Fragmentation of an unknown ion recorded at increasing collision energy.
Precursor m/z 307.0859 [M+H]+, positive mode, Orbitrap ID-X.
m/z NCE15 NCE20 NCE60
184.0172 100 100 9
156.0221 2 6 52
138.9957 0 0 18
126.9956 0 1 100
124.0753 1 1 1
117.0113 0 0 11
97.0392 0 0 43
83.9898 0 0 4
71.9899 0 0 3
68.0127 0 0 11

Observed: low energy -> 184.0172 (C6H6N3O2S+) base peak; high energy -> 126.9956 (C4H3N2OS+) base peak.
Molecular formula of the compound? C13H14N4O3S
Tentative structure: COc1cccc(NC(=O)CSc2nc(=O)cc(N)[nH]2)c1
